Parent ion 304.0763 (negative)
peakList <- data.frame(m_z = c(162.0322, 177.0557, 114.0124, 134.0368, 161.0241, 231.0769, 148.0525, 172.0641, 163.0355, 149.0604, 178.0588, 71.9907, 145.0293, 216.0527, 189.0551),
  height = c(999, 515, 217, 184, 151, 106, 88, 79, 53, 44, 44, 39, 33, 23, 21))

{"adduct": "[M-H]-", "candidate_formulas": "C14H15N3O3S (+0.5 ppm), C12H20NO4PS (-4.9 ppm), C13H18Cl2FN3 (-8.5 ppm); 53 CHNOPSFCl formulas within 10 ppm", "formula": "C14H15N3O3S", "fragments": "177.0557 C10H9O3-; 149.0604 C9H9O2-; 145.0293 C9H5O2-; 114.0124 C3H4N3S-", "smiles": "O1CC(C(=O)Nc2nc(C)ns2)Cc2cc(OC)ccc21", "instrument": "Bruker timsTOF Pro 2", "collision_energy": "40 eV", "ccs": "174.3"}
